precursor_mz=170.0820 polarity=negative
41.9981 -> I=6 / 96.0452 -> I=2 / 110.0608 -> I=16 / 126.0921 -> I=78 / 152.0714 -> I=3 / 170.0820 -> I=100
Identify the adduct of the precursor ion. [M-H]-
Formulas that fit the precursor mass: C8H13NO3 (-1.6 ppm)
Candidate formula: C8H13NO3
Major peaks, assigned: 126.0921 C7H12NO-; 110.0608 C6H8NO-; 41.9981 CNO-
Total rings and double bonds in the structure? 3
What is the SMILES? CC1(CCC(=O)O)CCC(=O)N1
Which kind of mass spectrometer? Orbitrap ID-X
Energy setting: NCE 20
